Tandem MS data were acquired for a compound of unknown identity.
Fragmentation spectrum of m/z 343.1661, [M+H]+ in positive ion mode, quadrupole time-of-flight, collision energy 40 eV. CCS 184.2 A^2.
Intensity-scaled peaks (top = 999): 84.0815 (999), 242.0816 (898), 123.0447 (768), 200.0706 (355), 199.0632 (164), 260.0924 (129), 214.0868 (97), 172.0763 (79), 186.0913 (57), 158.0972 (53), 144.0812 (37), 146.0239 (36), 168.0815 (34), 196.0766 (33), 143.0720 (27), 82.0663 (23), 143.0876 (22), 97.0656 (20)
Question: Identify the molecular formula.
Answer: C19H22N2O4
Question: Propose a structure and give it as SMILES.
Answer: Cc1cc(C)c(C(=O)Nc2cccc(C(=O)OC3CCNCC3)c2)o1
